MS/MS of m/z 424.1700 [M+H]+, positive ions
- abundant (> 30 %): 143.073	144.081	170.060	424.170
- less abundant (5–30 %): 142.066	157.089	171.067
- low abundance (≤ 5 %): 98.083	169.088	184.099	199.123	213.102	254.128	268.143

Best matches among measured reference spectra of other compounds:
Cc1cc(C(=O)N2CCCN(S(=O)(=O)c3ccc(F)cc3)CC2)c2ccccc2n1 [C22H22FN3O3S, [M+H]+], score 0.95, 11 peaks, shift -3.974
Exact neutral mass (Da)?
423.1617
Formulas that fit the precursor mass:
C23H25N3O3S (+2.5 ppm), C16H33F3NO2PS2 (-3.6 ppm), C18H26ClN7OS (+4.5 ppm), C25H26ClNO3 (+6.1 ppm), C14H26ClF4N5O3 (-7.8 ppm); 161 CHNOPSFCl formulas within 10 ppm
Predicted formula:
C23H25N3O3S
Ion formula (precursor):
C23H26N3O3S+
Fragment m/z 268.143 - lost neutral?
C7H8O2S
Which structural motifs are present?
amide, sulfonamide, benzene ring, pyridine
Which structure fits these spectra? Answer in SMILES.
Cc1ccc(S(=O)(=O)N2CCCN(C(=O)c3cc(C)nc4ccccc34)CC2)cc1
Which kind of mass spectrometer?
Bruker timsTOF Pro 2
Energy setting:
40 eV
Collision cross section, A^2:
200.3
